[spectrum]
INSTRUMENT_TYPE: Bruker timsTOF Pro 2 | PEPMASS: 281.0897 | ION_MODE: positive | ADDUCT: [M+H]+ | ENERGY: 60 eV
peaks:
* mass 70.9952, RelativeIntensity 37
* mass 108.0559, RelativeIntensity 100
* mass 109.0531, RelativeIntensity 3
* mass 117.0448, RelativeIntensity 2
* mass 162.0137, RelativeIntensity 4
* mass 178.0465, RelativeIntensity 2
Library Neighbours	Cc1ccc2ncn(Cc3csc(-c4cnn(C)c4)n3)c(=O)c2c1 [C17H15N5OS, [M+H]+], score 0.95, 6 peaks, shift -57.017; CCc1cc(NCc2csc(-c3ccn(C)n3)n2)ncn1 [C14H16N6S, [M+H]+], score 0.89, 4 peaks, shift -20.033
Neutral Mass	280.0816
Candidate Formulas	C6H15F3N4O3S (+2.6 ppm), C12H16N4S2 (+2.8 ppm), C9H9FN8O2 (-2.9 ppm), C9H17F4O3P (-9.7 ppm); 35 CHNOPSFCl formulas within 10 ppm
Formula	C12H16N4S2
Fragments	162.0137 C7H4N3S+, 70.9952 C3H3S+
Smiles	Cn1cc(-c2nc(CN3CCSCC3)cs2)cn1
